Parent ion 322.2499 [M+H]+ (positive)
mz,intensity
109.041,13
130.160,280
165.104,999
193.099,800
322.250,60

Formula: C18H31N3O2
Precursor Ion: C18H32N3O2+
Fragments: 193.099 C10H13N2O2+; 165.104 C9H13N2O+; 130.160 C8H20N+
Smiles: CC(C)CN(CC(C)C)C(=O)Cn1nc(C(C)(C)C)ccc1=O
Instrument: Bruker timsTOF Pro 2
Collision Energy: 20/40/60 eV combined
Ccs: 180.2
